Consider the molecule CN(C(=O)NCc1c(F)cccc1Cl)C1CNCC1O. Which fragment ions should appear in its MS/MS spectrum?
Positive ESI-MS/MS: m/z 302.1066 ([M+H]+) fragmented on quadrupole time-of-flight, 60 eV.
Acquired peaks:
67.0429 : 0.04, 68.0504 : 0.33, 73.0770 : 0.10, 80.0501 : 0.02, 82.0659 : 0.36, 83.0300 : 0.03, 84.0452 : 0.09, 86.0608 : 0.16, 99.0559 : 0.07, 107.0300 : 0.19, 108.0376 : 0.12, 116.9906 : 0.08, 117.1027 : 0.05, 143.0065 : 1.00
